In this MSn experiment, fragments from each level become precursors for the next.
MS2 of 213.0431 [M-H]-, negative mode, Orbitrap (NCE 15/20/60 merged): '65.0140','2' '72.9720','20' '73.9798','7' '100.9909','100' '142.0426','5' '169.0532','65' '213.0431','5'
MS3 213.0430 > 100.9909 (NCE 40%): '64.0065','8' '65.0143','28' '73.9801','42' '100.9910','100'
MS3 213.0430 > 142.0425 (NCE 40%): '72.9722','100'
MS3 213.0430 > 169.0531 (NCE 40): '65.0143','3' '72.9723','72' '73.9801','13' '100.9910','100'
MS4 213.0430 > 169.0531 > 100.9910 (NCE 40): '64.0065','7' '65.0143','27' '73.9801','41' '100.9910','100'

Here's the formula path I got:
C9H10ClN2O2- -(C6H8O2)-> C3H2ClN2-
C9H10ClN2O2- -(CO2)-> C8H10ClN2- -(C5H8)-> C3H2ClN2-
What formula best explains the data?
C9H11ClN2O2
Report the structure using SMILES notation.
C1CCCC1n1ncc(Cl)c1C(=O)O
